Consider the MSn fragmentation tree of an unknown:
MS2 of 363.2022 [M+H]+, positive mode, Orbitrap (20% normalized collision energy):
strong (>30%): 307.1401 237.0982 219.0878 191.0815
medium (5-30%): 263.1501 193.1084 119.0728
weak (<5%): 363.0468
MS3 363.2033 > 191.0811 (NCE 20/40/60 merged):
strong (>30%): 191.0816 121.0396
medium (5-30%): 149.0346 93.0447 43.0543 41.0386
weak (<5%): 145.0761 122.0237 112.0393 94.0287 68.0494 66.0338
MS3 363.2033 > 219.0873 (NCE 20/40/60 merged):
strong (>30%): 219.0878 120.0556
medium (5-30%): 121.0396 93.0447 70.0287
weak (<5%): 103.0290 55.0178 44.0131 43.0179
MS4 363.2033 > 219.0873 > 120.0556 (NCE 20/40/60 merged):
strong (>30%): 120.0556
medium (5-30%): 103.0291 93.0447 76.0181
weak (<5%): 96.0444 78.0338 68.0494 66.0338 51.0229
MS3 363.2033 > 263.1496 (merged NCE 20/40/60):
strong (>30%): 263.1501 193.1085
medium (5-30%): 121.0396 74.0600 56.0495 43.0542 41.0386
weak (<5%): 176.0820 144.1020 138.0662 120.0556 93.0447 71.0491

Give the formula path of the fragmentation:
C18H27N4O4+ -(C8H16N2O2)-> C10H11N2O2+
C18H27N4O4+ -(C8H16O2)-> C10H11N4O2+ -(C4H5NO2)-> C6H6N3+
C18H27N4O4+ -(C5H8O2)-> C13H19N4O2+
Q: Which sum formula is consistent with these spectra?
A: C18H26N4O4
Q: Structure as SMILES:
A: CC(C)C(=O)Nc1ncccc1C(=O)NC1CN(C(=O)OC(C)(C)C)C1
